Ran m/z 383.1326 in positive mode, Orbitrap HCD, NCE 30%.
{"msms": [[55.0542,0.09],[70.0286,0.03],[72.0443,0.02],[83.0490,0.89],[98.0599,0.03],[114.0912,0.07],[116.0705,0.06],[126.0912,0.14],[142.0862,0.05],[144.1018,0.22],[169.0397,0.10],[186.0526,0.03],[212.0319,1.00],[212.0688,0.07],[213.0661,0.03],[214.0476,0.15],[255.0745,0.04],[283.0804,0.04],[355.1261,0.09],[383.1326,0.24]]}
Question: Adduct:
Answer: [M+H]+
Question: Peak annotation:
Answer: 283.0804 C12H10F3N4O+, 144.1018 C7H14NO2+, 142.0862 C7H12NO2+, 126.0912 C7H12NO+, 116.0705 C5H10NO2+, 114.0912 C6H12NO+, 83.0490 C5H7O+, 55.0542 C4H7+
Question: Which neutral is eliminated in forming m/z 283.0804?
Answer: C5H8O2
Question: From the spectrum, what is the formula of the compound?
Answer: C17H17F3N4O3
Question: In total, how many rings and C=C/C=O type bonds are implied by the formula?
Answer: 10
Question: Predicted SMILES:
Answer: O=C(c1cn(-c2cccc(C(F)(F)F)c2)nn1)N1CCOCC12CCOC2
